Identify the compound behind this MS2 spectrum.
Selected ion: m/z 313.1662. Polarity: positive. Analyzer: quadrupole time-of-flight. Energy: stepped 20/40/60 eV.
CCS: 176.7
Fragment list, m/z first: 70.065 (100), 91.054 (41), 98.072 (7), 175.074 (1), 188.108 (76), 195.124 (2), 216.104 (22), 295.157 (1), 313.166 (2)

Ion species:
[M+H]+
Which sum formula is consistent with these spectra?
C17H20N4O2
Functional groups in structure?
amide; benzene ring; pyrrolidine; pyrazole
Top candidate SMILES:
Cc1cc(NC(=O)C2CCCN2C(=O)Cc2ccccc2)[nH]n1
Q: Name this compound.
N-(3-methyl-1H-pyrazol-5-yl)-1-(2-phenylacetyl)pyrrolidine-2-carboxamide
